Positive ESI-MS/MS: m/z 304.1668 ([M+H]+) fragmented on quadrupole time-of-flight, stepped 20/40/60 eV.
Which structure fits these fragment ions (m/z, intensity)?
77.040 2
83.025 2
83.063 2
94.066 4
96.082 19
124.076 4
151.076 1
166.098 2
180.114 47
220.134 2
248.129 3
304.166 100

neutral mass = 303.1583
precursor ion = C16H22N3O3+
fragments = 180.114 C9H14N3O+, 124.076 C7H10NO+, 96.082 C6H10N+, 94.066 C6H8N+
formula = C16H21N3O3
rdbe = 8
groups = methoxy; tertiary amine; benzene ring; pyrrolidine
smiles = COc1ccccc1OCCN1CCC(c2nc(C)no2)C1
name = 5-{1-[2-(2-methoxyphenoxy)ethyl]pyrrolidin-3-yl}-3-methyl-1,2,4-oxadiazole
